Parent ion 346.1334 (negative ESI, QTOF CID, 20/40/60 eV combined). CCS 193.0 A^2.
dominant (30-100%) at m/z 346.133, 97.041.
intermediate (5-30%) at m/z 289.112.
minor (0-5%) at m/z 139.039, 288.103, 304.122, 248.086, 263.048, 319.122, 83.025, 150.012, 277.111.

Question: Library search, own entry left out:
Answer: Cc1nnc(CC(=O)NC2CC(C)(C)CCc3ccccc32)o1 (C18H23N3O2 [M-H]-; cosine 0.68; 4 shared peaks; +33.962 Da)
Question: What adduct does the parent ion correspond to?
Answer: [M-H]-
Question: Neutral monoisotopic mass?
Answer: 347.1401
Question: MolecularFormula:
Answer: C18H22ClN3O2
Question: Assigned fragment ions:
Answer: 304.122 C16H19ClN3O-, 139.039 C5H5N3O2-, 97.041 C4H5N2O-
Question: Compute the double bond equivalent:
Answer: 9
Question: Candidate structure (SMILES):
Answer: Cc1nnc(CC(=O)NC(c2cccc(Cl)c2)C2CCCCC2)o1
